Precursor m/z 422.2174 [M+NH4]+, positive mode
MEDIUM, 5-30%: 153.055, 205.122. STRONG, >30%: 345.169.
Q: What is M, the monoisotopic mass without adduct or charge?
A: 404.1835
Q: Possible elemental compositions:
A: C22H28O7 (+0.2 ppm), C20H28ClF3N2O (-1.6 ppm), C13H27F3N6O3S (+4.5 ppm); 59 CHNOPSFCl formulas within 5 ppm
Q: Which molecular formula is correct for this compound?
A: C22H28O7
Q: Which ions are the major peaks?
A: 345.169 C20H25O5+, 205.122 C13H17O2+, 153.055 C8H9O3+
Q: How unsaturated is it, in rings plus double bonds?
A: 9
Q: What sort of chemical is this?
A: Phenylpropanoids and polyketides > Diarylheptanoids > Linear diarylheptanoids
Q: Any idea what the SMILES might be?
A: COc1cc(CCC(CCCCc2ccc(O)c(O)c2)OC(C)=O)cc(O)c1O
Q: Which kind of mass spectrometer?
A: Orbitrap ID-X
Q: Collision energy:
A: NCE 15
